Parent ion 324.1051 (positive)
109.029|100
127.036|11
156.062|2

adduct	[M+H]+
neutral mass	323.0969
candidate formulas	C16H15F2NO4 (+2.8 ppm), C11H15F6NO3 (+6.8 ppm), C11H13F4N5O2 (-8.4 ppm); 59 CHNOPSFCl formulas within 10 ppm
formula	C16H15F2NO4
rdbe	9
smiles	c1cc(F)c(F)c(CN(CCC(=O)O)C(=O)c2ccoc2C)c1
instrument	Bruker timsTOF Pro 2
collision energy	40 eV
ccs	164.7
